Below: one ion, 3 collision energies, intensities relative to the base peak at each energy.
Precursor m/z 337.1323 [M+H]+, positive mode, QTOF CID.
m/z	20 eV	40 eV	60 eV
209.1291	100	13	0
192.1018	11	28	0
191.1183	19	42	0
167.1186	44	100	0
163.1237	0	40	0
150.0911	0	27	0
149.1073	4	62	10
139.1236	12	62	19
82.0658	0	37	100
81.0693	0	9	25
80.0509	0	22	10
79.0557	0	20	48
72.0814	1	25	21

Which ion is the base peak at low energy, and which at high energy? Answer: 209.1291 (C11H17N2O2+) and 82.0658 (C5H8N+), respectively.
Q: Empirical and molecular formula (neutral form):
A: C17H21ClN2O3
Q: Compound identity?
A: 9-[2-(4-chlorophenoxy)-2-methylpropanoyl]-3,9-diazabicyclo[4.2.1]nonan-4-one
Q: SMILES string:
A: C1C(=O)NCC2CCC1N2C(=O)C(C)(C)Oc1ccc(Cl)cc1
